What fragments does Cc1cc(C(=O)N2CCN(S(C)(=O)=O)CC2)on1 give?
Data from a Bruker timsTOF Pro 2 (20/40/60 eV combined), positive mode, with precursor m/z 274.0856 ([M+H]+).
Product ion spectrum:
MEDIUM [5 to 30%]: 68.050 [C4H6N+] / 113.071 [C5H9N2O+] / 191.049 [C6H11N2O3S+]. LARGE [over 30%]: 82.029 [C4H4NO+] / 110.024 [C5H4NO2+] / 274.086 [C10H16N3O4S+].
